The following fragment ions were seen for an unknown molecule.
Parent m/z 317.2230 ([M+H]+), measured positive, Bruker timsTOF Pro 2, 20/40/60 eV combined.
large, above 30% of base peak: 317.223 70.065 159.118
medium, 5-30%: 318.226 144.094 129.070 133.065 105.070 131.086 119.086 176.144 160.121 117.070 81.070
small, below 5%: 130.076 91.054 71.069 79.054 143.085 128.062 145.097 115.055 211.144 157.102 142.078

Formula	C19H28N2O2
Rdbe	7
Groups	alcohol; urea; benzene ring; pyrrolidine
Smiles	Cc1cccc(C2CCCN2C(=O)NC2CCC(O)CC2)c1C
